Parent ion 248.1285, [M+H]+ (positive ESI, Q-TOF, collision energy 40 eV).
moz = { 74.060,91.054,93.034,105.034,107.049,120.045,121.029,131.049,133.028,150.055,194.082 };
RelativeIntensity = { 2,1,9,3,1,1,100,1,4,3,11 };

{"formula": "C14H17NO3", "smiles": "O=C(c1ccccc1OCC1CC1)N1CC(O)C1", "name": "1-[2-(cyclopropylmethoxy)benzoyl]azetidin-3-ol"}
